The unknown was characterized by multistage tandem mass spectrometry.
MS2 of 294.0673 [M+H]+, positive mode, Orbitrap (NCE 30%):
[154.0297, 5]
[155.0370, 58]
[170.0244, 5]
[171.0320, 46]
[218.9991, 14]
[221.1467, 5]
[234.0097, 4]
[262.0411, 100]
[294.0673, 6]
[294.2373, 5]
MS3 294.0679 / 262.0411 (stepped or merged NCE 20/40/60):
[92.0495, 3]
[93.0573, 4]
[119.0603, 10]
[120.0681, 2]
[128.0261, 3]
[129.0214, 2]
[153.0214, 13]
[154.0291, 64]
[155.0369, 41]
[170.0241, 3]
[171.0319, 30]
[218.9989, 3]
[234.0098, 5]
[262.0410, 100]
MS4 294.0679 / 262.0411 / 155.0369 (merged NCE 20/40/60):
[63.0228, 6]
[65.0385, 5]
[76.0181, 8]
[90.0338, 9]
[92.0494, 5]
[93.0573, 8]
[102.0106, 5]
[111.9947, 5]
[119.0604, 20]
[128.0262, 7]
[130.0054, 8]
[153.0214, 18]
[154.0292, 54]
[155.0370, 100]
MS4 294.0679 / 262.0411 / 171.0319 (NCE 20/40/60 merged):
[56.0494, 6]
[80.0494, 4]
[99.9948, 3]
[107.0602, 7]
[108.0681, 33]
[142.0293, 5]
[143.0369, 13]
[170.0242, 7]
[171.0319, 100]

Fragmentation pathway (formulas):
C10H17ClN3O3S+, minus CH4O gives C9H13ClN3O2S+, minus C2H5NO2S gives C7H8ClN2+
Q: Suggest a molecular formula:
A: C10H16ClN3O3S
Q: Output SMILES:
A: CCNc1ncc(S(=O)(=O)NCCOC)cc1Cl
